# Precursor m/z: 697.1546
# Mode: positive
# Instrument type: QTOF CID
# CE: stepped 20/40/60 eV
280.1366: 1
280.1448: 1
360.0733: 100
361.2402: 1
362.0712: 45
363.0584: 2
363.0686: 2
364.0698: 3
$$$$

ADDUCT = [2M+Na]+
NEUTRAL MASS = 337.0829
FORMULA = C15H16ClN3O4
PRECURSOR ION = C30H32Cl2N6NaO8+
